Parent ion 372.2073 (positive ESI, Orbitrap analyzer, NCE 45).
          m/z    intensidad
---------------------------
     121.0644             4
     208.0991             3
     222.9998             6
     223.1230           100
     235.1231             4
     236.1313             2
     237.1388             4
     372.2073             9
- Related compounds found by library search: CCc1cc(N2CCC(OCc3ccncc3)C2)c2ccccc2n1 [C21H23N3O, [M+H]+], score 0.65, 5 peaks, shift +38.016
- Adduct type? [M+H]+
- exact_mass_neutral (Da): 371.1998
- Molecular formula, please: C24H25N3O
- For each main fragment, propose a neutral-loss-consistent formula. 237.1388 C16H17N2+; 235.1231 C16H15N2+; 223.1230 C15H15N2+; 208.0991 C14H12N2+; 121.0644 C8H9O+
- Connectivity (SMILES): CCc1ccc(-c2nc3ccccn3c2CNCc2ccc(OC)cc2)cc1
- Any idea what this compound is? {[2-(4-ETHYLPHENYL)IMIDAZO[1,2-A]PYRIDIN-3-YL]METHYL}[(4-METHOXYPHENYL)METHYL]AMINE
